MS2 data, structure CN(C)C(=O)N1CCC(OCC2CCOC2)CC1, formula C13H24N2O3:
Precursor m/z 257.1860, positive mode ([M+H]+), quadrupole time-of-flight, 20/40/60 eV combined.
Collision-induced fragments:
LOW ABUNDANCE at m/z 82.065 [C5H8N+] 84.081 [C5H10N+] 85.065 [C5H9O+].
LESS ABUNDANT at m/z 67.054 [C5H7+] 83.049 [C5H7O+] 101.072 [C4H9N2O+] 112.077 [C6H10NO+] 128.071 [C6H10NO2+] 212.128 [C11H18NO3+] 257.186 [C13H25N2O3+].
ABUNDANT at m/z 72.045 [C3H6NO+] 110.061 [C6H8NO+] 155.119 [C8H15N2O+].
Ion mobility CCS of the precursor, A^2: 152.8
